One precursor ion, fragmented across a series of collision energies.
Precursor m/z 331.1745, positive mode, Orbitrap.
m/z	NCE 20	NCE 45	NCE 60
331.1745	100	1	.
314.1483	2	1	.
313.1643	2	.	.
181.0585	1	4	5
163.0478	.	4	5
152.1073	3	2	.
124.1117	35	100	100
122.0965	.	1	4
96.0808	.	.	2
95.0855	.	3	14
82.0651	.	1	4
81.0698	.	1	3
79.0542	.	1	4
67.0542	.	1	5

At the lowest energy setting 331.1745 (C15H22F3N4O+) is the base peak; at the highest, 124.1117 (C8H14N+) is.
Ion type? [M+H]+. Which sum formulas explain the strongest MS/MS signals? 124.1117 C8H14N+; 95.0855 C7H11+. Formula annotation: C15H21F3N4O. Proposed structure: Cn1nc(CNC(=O)C23CCCCC2NCC3)cc1C(F)(F)F.
